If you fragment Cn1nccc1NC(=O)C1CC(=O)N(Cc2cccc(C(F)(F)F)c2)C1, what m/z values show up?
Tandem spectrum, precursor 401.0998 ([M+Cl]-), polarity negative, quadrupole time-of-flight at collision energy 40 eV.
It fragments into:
strong (>30%): 178.063 256.057 365.122
medium (5-30%): 81.032 150.066 177.054 179.062 256.068 366.134
weak (<5%): 268.055
